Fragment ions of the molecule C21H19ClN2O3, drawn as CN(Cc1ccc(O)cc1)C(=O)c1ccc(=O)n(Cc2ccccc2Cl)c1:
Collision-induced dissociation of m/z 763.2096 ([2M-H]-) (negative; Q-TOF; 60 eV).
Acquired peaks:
strong (>30%): 273.043 [C14H10ClN2O2-] 275.059 [C14H12ClN2O2-]
medium (5-30%): 218.037 [C12H9ClNO-] 239.082 [C14H11N2O2-]
Collision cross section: 271.9
